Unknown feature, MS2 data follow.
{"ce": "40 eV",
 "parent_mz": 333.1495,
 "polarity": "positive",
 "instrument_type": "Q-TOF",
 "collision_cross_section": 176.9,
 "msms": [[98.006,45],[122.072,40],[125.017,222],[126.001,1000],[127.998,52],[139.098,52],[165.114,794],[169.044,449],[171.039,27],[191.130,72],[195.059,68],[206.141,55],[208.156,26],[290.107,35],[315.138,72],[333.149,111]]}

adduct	[M+H]+
neutral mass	332.1419
precursor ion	C15H21N6OS+
formula	C15H20N6OS
smiles	Cc1nc(C(=O)N2CCN(c3ccnc(N(C)C)n3)CC2)cs1
name	N,N-dimethyl-4-[4-(2-methyl-1,3-thiazole-4-carbonyl)piperazin-1-yl]pyrimidin-2-amine
